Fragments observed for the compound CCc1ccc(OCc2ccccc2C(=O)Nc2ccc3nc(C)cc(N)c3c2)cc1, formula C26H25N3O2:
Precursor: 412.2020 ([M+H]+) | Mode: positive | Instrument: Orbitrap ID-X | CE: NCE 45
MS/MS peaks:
strong (>30%): 247.1232 [C17H15N2+] 262.1342 [C17H16N3+] 290.1294 [C18H16N3O+] 291.1372
medium (5-30%): 159.0918 [C10H11N2+] 200.0821 [C11H10N3O+] 246.1155 [C17H14N2+] 257.1075 [C18H13N2+] 274.1091 [C18H14N2O+] 274.1350 [C18H16N3+]
weak (<5%): 174.1028 [C10H12N3+] 248.1308 [C17H16N2+]
